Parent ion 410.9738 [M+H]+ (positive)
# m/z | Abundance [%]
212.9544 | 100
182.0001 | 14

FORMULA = C16H12BrClN2O4
PRECURSOR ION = C16H13BrClN2O4+
FRAGMENTS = 212.9544 C8H6BrO2+, 182.0001 C8H5ClNO2+
SMILES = N(N=Cc1cc2c(cc1Cl)OCO2)C(=O)c1cc(Br)ccc1OC
INSTRUMENT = Orbitrap ID-X
COLLISION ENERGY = NCE 30
